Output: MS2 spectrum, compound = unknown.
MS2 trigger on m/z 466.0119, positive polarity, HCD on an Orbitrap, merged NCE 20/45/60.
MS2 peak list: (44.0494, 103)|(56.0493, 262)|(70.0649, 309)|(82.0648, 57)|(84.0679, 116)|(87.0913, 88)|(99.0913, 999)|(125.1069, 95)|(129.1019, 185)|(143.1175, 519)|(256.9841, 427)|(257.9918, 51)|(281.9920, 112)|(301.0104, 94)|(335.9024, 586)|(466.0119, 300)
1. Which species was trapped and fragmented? [M+H]+
2. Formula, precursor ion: C19H22Br2N3O+
3. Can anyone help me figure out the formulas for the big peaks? 335.9024 C13H8Br2N+; 143.1175 C7H15N2O+; 99.0913 C5H11N2+
4. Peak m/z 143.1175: C7H15N2O+
5. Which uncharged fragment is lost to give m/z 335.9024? C6H14N2O
6. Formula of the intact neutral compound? C19H21Br2N3O
7. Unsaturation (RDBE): 10
8. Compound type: Benzene and substituted derivatives / Biphenyls and derivatives
9. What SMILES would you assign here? OC(CN1CCNCC1)Cn1c2ccc(Br)cc2c2cc(Br)ccc21
